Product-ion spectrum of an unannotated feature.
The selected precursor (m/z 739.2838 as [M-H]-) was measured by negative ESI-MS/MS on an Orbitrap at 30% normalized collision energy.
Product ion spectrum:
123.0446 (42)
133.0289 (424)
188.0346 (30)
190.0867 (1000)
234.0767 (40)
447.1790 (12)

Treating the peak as [M-H]- leaves a neutral of 739.2838 + 1.0073 = 740.2911 Da.
formula_candidates=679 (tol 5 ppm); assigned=C37H48N4O8S2; error=-0.4 ppm; rdbe=16
Breaking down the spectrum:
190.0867 C11H12NO2-, loss of C26H35N3O6S2
133.0289 C8H5O2-, loss of C29H42N4O6S2
Each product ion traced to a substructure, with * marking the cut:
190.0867 *C(CC)NC(=O)C(*)c1ccc(O)cc1
133.0289 *C(=O)C(*)c1ccc(O)cc1
Result: Odevixibat | C37H48N4O8S2 | CCCCC1(CCCC)CN(c2ccccc2)c2cc(SC)c(OCC(=O)NC(C(=O)NC(CC)C(=O)O)c3ccc(O)cc3)cc2S(=O)(=O)N1
